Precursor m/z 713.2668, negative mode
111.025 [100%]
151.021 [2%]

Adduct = [2M-H]-
Neutral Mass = 357.1376
Formula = C20H20FNO4
Smiles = O=C(COc1ccc(F)cc1)N1CCC(C(=O)O)(c2ccccc2)CC1
Instrument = Bruker timsTOF Pro 2
Collision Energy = 60 eV
Ccs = 269.0
